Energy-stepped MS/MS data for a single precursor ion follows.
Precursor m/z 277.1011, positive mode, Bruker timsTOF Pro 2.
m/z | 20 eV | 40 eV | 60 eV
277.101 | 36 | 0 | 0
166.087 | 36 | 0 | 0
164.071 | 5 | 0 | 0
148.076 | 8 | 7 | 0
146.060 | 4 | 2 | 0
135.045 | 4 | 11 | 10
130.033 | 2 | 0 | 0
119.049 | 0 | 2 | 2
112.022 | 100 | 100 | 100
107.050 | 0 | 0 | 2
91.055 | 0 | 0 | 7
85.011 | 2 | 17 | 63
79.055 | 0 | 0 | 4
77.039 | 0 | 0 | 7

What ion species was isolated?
[M+H]+
Annotate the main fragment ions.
166.087 C9H12NO2+, 135.045 C8H7O2+, 112.022 C5H6NS+
Which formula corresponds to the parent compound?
C14H16N2O2S
Structure, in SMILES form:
Cc1ncsc1CN(C)Cc1ccccc1C(=O)O
What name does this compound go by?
2-({methyl[(4-methyl-1,3-thiazol-5-yl)methyl]amino}methyl)benzoic acid
